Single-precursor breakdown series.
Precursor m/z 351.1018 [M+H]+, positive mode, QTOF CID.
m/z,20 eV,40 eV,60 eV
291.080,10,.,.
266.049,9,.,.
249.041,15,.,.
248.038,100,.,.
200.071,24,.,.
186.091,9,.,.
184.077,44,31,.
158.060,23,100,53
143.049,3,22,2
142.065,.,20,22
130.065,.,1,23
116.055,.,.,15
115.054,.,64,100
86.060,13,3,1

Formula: C16H18N2O5S
Smiles: CC(=O)Nc1ccc(S(=O)(=O)N(C)CCC(=O)O)c2ccccc12
